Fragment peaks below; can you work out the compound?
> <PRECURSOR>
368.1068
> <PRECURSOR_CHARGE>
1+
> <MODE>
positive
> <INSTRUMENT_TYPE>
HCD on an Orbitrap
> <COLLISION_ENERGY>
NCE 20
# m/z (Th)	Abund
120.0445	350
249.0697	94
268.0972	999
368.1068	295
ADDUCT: [M+H]+
NEUTRAL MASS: 367.0991
PRECURSOR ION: C19H18N3O3S+
FRAGMENTS: 268.0972 C16H14NO3+; 120.0445 C7H6NO+
FORMULA: C19H17N3O3S
RDBE: 13
NAME: 2-[(2,3-dimethoxybenzylidene)amino]-N-(1,3-thiazol-2-yl)benzamide
SMILES: COc1cccc(C=Nc2ccccc2C(=O)Nc2nccs2)c1OC
